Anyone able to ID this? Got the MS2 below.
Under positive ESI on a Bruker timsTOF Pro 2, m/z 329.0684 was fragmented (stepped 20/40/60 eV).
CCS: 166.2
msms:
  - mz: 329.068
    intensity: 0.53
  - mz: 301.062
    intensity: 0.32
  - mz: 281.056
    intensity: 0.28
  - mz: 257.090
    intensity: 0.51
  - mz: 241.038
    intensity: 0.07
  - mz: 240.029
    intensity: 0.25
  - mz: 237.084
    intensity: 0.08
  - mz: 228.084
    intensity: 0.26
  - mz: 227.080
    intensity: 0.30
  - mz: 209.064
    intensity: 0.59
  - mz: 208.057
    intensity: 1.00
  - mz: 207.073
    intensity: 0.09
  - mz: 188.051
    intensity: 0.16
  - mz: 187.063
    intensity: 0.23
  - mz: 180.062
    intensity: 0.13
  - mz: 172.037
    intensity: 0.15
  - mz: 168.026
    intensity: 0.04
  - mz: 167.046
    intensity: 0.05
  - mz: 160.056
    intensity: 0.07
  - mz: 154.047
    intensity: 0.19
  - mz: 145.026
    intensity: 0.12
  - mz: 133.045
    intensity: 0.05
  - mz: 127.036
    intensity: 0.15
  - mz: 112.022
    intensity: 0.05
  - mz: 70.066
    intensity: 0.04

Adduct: [M+H]+. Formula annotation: C13H11F3N4OS. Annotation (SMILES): c1(C(F)(F)F)ccccc1N1CCC(Sc2cnn[nH]2)C1=O.
